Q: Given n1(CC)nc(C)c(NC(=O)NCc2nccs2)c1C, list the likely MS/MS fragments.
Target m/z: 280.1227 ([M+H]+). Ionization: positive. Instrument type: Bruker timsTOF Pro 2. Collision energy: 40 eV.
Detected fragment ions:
m/z  相対強度
98.006  100.0
166.098  68.7
138.067  56.4
115.033  10.8
138.103  6.9
95.061  6.3
86.006  4.6
140.118  4.3
121.040  3.6
110.072  3.5
123.092  3.0
96.068  2.2
